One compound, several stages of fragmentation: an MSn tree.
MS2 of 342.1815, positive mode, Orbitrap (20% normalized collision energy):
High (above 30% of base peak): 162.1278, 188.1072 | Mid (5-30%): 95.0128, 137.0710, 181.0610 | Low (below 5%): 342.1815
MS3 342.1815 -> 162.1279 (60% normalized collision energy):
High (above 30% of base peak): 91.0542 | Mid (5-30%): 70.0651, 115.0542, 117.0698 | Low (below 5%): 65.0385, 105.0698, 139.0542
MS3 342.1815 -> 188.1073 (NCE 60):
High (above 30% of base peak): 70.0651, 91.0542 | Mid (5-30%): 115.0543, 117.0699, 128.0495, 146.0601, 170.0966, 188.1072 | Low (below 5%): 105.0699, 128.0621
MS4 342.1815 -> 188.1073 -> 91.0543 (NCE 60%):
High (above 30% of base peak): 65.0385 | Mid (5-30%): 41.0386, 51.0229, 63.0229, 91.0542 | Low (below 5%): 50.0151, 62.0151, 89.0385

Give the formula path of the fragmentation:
C19H24N3O3+ -(C8H8N2O3)-> C11H16N+
C19H24N3O3+ -(C7H10N2O2)-> C12H14NO+ -(C5H7NO)-> C7H7+
1. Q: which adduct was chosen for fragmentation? [M+H]+
2. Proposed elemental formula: C19H23N3O3
3. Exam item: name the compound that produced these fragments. 2-benzyl-N-{2-[(furan-2-yl)formamido]ethyl}pyrrolidine-1-carboxamide
4. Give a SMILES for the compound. O=C(NCCNC(=O)N1CCCC1Cc1ccccc1)c1ccco1
